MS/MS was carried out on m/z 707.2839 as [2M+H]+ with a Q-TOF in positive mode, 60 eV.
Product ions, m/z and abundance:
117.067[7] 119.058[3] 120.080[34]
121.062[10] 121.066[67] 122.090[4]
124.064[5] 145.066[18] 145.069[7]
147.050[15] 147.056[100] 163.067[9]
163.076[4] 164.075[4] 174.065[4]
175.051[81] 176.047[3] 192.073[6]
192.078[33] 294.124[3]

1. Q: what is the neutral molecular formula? C19H19N3O4
2. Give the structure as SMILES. c1cccc2[nH]c(=O)n(CC(=O)NC(CC(=O)O)c3ccccc3C)c12
3. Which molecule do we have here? 3-(2-methylphenyl)-3-[2-(2-oxo-2,3-dihydro-1H-1,3-benzodiazol-1-yl)acetamido]propanoic acid
